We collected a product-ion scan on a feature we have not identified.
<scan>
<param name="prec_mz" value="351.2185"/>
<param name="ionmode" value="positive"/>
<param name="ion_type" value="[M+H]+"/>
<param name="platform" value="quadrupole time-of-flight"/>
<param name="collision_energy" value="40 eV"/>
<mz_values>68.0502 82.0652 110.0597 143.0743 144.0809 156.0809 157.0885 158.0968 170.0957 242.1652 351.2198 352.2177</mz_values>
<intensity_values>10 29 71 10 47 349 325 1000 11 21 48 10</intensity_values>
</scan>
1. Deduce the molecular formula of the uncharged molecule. C21H26N4O
2. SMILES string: Cc1ccc2cc(CN3CCN(Cc4c(C)noc4C)CC3)ccc2n1
